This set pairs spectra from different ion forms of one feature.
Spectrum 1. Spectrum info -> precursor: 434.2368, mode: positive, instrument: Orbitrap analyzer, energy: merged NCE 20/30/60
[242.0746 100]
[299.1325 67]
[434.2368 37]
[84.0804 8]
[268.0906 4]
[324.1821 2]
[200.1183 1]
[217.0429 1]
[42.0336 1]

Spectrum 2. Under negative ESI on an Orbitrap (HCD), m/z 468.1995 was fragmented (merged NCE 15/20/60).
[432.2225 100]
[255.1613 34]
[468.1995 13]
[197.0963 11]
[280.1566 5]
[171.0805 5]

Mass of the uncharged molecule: 433.2295 from 434.2368 as [M+H]+, 433.2301 from 468.1995 as [M+Cl]-.
{"formula": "C25H31N5S", "fragments": "from the [M+Cl]- precursor, 432.2225 C25H30N5S-, 255.1613 C15H19N4-, 197.0963 C12H11N3-, 171.0805 C10H9N3-", "name": "3-[4-METHYL-2-(4-METHYLPIPERAZIN-1-YL)QUINOLIN-6-YL]-1-[2-(3-METHYLPHENYL)ETHYL]THIOUREA", "smiles": "Cc1cccc(CCNC(=S)Nc2ccc3nc(N4CCN(C)CC4)cc(C)c3c2)c1"}
